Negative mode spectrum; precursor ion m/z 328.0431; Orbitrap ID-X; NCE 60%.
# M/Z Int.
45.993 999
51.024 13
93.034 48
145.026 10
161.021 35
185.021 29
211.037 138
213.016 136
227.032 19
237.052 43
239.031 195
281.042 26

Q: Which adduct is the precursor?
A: [M-H]-
Q: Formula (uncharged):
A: C14H10F3NO5
Q: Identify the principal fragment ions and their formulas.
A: 239.031 C12H6F3O2-, 237.052 C13H8F3O-, 93.034 C6H5O-, 45.993 NO2-
Q: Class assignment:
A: Organooxygen compounds / Carbonyl compounds
Q: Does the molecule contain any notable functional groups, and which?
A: ketone, nitro, benzene ring, trifluoromethyl
Q: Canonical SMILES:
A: O=C1CCCC(=O)C1C(=O)c1ccc(C(F)(F)F)cc1[N+](=O)[O-]
Q: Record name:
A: Nitisinone
